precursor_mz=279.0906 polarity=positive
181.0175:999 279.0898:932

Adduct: [M+H]+
Candidate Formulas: C14H15ClN2O2 (+4.0 ppm), C13H15N2O3P (+4.7 ppm), C10H13F3N4S (+7.3 ppm), C7H12ClFN8O (+9.6 ppm); 39 CHNOPSFCl formulas within 10 ppm
Formula: C14H15ClN2O2
Groups: alcohol, benzene ring, pyrimidine, aryl chloride
Smiles: O=c1c2cc(Cl)ccc2ncn1CC1(O)CCCC1
Instrument: Bruker timsTOF Pro 2
Collision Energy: 20 eV
